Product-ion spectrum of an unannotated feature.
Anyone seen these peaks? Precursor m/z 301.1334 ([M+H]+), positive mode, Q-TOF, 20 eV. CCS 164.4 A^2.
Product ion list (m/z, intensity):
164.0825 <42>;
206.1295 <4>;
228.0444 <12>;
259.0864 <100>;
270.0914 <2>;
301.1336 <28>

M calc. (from [M+H]+): 301.1334 - 1.0073 = 300.1261 Da
Formula: C12H20N4O3S, +1.7 ppm, RDBE 5 (one of 37 candidates at 10 ppm).
Annotated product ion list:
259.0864 C9H15N4O3S+, loss of propene (C3H6)
228.0444 C8H10N3O3S+, loss of C4H11N
206.1295 C11H16N3O+, loss of CH5NO2S
164.0825 C8H10N3O+, loss of C4H11NO2S
Fragment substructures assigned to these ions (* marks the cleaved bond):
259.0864 *Oc1nccnc1N1CCC(S(=O)(=O)NC)C1
228.0444 *Oc1nccnc1N1CCC(S(*)(=O)=O)C1
206.1295 *C1CCN(c2nccnc2OC(C)C)C1
Best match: N-methyl-1-[3-(propan-2-yloxy)pyrazin-2-yl]pyrrolidine-3-sulfonamide (C12H20N4O3S), SMILES CNS(=O)(=O)C1CCN(c2nccnc2OC(C)C)C1
